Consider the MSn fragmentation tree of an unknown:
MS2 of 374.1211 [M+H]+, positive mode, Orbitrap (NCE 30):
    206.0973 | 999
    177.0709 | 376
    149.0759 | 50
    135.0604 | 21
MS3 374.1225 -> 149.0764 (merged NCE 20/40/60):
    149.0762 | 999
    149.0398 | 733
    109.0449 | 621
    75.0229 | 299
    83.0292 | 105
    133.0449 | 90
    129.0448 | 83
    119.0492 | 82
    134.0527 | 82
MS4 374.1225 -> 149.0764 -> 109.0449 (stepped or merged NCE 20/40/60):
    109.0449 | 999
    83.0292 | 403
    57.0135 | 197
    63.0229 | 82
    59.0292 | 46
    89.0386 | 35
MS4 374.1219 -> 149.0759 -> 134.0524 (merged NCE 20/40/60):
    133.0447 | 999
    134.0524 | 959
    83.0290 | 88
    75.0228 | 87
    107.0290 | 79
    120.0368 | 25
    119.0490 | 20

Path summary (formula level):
C20H21FNO3S+ -(C10H11NO3S)-> C10H10F+ -(C3H4)-> C7H6F+
C20H21FNO3S+ -(C10H11NO3S)-> C10H10F+ -(CH3)-> C9H7F+
1. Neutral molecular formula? C20H20FNO3S
2. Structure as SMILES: CC(=O)Oc1cc2c(s1)CCN(C(C(=O)C1CC1)c1ccccc1F)C2
3. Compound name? Prasugrel
